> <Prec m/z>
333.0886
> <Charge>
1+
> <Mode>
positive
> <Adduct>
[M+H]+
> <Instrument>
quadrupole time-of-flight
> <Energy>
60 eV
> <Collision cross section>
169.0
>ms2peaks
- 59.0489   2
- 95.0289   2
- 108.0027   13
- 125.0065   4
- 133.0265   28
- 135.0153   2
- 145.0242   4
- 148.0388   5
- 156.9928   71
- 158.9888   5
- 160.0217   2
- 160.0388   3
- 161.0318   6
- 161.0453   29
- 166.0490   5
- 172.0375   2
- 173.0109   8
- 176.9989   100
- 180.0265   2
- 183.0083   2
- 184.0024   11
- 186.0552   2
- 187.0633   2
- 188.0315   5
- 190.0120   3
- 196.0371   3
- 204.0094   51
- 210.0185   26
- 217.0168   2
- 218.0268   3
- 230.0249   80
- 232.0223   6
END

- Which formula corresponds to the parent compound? C14H15F3N2O2S
- Proposed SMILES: COC(C)C(=O)Nc1cc(C(F)(F)F)ccc1SCCC#N
